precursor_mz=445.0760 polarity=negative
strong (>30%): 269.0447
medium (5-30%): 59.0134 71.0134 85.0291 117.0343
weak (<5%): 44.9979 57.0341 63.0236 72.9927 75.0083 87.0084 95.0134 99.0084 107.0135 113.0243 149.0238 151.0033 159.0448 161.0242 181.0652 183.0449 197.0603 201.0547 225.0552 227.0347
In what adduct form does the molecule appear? [M-H]-. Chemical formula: C21H18O11. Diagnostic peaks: 151.0033 = flavonoid A-ring RDA ion (1,3A-); 59.0134 = acetate or sugar cross-ring ion. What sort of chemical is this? Flavonoids / Flavonoid glycosides. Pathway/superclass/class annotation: Shikimates and Phenylpropanoids > Flavonoids. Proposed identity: apigenin-7-O-glucuronide. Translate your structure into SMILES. O=C(O)C1OC(Oc2cc(O)c3c(=O)cc(-c4ccc(O)cc4)oc3c2)C(O)C(O)C1O. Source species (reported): Tanacetum parthenium, Scutellaria baicalensis, Scutellaria albida, among others. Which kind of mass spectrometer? Orbitrap ID-X. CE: 60% (normalized).
